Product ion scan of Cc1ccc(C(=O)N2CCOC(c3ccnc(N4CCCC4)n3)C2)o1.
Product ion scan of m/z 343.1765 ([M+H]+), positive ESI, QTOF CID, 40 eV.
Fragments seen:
medium (5-30%): [108.0450 [C6H6NO+] 150.0671 [C7H8N3O+] 190.0981 [C10H12N3O+] 261.1356 [C13H17N4O2+]]
tall (30-100%): [109.0291 [C6H5O2+] 152.0716 [C8H10NO2+] 192.1141 [C10H14N3O+]]
Ion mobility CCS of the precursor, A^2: 184.3
